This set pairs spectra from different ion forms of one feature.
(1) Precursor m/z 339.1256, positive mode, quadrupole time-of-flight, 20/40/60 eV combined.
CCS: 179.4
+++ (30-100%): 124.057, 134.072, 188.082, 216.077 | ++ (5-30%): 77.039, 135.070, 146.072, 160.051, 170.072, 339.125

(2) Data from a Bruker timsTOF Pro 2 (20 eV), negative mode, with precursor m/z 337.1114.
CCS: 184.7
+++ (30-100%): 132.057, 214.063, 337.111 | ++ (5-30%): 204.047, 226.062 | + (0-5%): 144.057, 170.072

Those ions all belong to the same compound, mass 338.1183 from 339.1256 as [M+H]+; 338.1187 from 337.1114 as [M-H]-.
FORMULA: C18H15FN4O2
FRAGMENTS: from the [M-H]- precursor, 226.062 C12H8N3O2-; 214.063 C11H8N3O2-; 204.047 C11H7FNO2-; 170.072 C10H8N3-; 132.057 C7H6N3-
SMILES: Fc1ccccc1N1CC(C(=O)Nc2nc3ccccc3[nH]2)CC1=O
NAME: N-(1H-1,3-benzodiazol-2-yl)-1-(2-fluorophenyl)-5-oxopyrrolidine-3-carboxamide
